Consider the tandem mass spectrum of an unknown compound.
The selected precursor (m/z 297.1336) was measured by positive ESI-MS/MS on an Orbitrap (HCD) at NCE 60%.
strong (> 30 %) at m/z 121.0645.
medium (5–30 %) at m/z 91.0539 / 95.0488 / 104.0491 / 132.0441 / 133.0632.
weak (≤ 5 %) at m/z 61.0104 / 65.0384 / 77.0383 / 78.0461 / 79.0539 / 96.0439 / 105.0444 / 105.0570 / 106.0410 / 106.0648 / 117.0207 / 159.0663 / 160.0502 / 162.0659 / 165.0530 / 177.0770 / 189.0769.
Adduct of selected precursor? [M+H]+. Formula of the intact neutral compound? C16H16N4O2. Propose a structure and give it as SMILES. COc1ccc(CNC(=O)c2ccc3c(c2)nnn3C)cc1. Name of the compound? N-[(4-METHOXYPHENYL)METHYL]-1-METHYL-1H-1,2,3-BENZOTRIAZOLE-5-CARBOXAMIDE.
